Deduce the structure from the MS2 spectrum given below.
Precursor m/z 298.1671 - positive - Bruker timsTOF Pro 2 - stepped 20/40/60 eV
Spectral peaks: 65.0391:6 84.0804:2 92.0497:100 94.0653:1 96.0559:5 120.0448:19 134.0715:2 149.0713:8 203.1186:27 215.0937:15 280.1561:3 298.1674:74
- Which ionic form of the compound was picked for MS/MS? [M+H]+
- Assign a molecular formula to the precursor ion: C16H20N5O+
- Single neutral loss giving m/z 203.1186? C4H5N3
- Which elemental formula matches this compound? C16H19N5O
- Determine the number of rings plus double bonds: 10
- Structure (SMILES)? Cc1cccc(C(=O)N2CCC(Nc3cccnn3)CC2)n1
